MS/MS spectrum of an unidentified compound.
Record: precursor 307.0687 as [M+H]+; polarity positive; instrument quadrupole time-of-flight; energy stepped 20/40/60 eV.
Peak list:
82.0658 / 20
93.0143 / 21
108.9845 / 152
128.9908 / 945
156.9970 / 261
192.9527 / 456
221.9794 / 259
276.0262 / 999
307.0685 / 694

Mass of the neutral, [M+H]+ basis: 307.0687 - 1.0073 = 306.0614 Da
Candidates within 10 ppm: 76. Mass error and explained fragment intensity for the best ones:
C8H17F2N2O4PS -0.2 ppm, 100%
C9H17ClF2N2O3S -0.7 ppm, 100%
C7H13F3N4O4S +1.5 ppm, 95%
C12H16ClFN2O2S +3.0 ppm, 100%
C11H16FN2O3PS +3.6 ppm, 100%
Fragment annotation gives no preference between C12H16ClFN2O2S and C8H17F2N2O4PS; C12H16ClFN2O2S is the formula (+3.0 ppm, RDBE 5).
Observed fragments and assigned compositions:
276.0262 C11H12ClFNO2S+, loss of methylamine (CH5N)
221.9794 C7H6ClFNO2S+, loss of C5H11N
192.9527 C6H3ClFO2S+, loss of C6H14N2
128.9908 C6H3ClF+, loss of C6H14N2O2S
Which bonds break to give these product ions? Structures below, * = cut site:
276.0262 *C1CCCN(S(=O)(=O)c2ccc(F)c(Cl)c2)C1
192.9527 *S(=O)(=O)c1ccc(F)c(Cl)c1
128.9908 *c1ccc(F)c(Cl)c1
Solution: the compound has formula C12H16ClFN2O2S and SMILES CNC1CCCN(S(=O)(=O)c2ccc(F)c(Cl)c2)C1.
